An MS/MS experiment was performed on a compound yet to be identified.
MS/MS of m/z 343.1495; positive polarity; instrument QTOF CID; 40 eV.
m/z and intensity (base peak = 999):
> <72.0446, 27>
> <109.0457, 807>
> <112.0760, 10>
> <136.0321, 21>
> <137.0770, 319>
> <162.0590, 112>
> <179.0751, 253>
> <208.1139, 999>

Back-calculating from [M+H]+, 343.1495 - 1.0073 yields a neutral mass of 342.1422 Da.
62 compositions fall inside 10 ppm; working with C16H23FN2O3S (+2.6 ppm; RDBE 6).
Fragment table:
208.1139 C12H15FNO+, loss of C4H9NO2S
162.0590 C6H12NO2S+, loss of C10H12FNO
137.0770 C9H10F+, loss of C7H14N2O3S
109.0457 C7H6F+, loss of C9H18N2O3S; fluorobenzyl
Fragment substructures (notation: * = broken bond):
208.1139 *CCNC(=O)C(CC)c1ccc(F)cc1
162.0590 *CCN1CCS(=O)(=O)CC1
137.0770 *C(CC)c1ccc(F)cc1
109.0457 *C(*)c1ccc(F)cc1
With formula C16H23FN2O3S, the structure that explains the spectrum is CCC(C(=O)NCCN1CCS(=O)(=O)CC1)c1ccc(F)cc1.
